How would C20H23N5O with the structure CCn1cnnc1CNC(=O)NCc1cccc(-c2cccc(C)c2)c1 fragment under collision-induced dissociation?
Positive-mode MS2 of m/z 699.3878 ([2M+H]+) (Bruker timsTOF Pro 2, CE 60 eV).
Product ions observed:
Major (>30%):
127.0981 [C5H11N4+], 153.0775 [C6H9N4O+]
Moderate (5-30%):
98.0713 [C4H8N3+], 110.0713 [C5H8N3+], 181.1015 [C14H13+]
Minor (<5%):
350.1981 [C20H24N5O+]
